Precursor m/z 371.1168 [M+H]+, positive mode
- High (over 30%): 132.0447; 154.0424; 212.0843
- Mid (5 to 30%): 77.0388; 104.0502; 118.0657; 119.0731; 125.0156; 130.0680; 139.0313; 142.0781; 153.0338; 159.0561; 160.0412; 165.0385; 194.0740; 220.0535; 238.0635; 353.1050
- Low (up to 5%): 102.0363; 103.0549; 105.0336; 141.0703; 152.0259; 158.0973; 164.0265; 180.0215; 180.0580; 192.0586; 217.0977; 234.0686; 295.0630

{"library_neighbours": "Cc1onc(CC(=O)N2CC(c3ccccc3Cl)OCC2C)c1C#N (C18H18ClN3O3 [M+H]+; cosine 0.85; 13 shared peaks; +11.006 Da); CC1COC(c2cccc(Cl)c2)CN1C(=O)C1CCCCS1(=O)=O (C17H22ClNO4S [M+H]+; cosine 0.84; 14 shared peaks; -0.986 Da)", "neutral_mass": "370.1084", "formula": "C20H19ClN2O3", "precursor_ion": "C20H20ClN2O3+", "fragments": "212.0843 C11H15ClNO+; 154.0424 C8H9ClN+; 132.0447 C8H6NO+", "diagnostic_ions": "125.0156 = chlorobenzyl", "smiles": "c1(C2CN(C(=O)Cc3noc4ccccc34)C(C)CO2)cccc(Cl)c1", "instrument": "Bruker timsTOF Pro 2", "collision_energy": "40 eV", "ccs": "177.8"}
